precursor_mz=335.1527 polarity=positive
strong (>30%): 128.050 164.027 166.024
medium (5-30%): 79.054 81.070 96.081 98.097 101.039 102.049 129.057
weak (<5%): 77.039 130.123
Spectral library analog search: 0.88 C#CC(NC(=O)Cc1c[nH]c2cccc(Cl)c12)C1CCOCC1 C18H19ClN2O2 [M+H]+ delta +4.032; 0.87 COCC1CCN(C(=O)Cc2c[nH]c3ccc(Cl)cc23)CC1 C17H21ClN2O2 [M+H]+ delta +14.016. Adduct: [M+H]+. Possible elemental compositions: C18H23ClN2O2 (+1.8 ppm), C16H19FN4O3 (+3.9 ppm), C13H23ClF4N2O (+5.7 ppm), C11H17F3N8O (-6.9 ppm), C15H27ClN2O2S (-8.2 ppm); 55 CHNOPSFCl formulas within 10 ppm. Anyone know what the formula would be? C18H23ClN2O2. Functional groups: amide; methoxy; benzene ring; indole; piperidine; aryl chloride. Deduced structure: COCC1CCCN(C(=O)CCn2ccc3cc(Cl)ccc32)C1. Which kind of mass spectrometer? Bruker timsTOF Pro 2. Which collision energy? 60 eV. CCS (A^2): 171.1.
